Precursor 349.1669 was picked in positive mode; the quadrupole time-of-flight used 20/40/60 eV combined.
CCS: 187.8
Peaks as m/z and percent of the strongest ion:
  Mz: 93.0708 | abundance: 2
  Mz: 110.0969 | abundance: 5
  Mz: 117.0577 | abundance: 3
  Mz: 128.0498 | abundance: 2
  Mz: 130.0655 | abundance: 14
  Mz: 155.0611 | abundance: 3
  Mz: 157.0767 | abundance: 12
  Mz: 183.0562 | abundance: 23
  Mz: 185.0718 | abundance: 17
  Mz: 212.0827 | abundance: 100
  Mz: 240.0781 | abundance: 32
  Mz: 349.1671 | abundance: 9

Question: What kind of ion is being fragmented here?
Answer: [M+H]+
Question: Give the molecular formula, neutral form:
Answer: C20H20N4O2
Question: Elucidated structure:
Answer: C12CC=CC(CC1)N2C(=O)CN1Cc2c(cnn2-c2ccccc2)C1=O
